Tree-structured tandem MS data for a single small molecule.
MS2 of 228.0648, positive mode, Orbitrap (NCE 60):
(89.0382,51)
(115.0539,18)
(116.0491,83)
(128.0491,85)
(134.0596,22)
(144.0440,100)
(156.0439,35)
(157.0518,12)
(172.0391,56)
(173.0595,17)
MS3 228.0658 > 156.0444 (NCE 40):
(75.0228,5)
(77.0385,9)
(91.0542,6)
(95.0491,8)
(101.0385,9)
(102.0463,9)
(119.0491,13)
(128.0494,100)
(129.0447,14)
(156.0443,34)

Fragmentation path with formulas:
C13H10NO3+ -(C3H4O2)-> C10H6NO+
How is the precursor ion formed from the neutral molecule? [M+H-H2O]+. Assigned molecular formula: C13H11NO4. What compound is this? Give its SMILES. O=C(O)c1c[nH]cc1-c1ccc2c(c1)OCCO2.
